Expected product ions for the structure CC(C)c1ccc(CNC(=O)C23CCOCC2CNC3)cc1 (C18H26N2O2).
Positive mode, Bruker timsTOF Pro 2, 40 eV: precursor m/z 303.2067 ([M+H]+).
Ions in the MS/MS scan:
s, above 30% of base peak	105.0706; 126.0922; 133.1020
m, 5-30%	79.0545; 82.0652; 91.0546; 97.0655; 108.0815; 118.0781; 154.0869
w, below 5%	93.0705; 94.0663; 96.0816; 117.0707; 124.0761; 131.0860
Collision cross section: 183.9
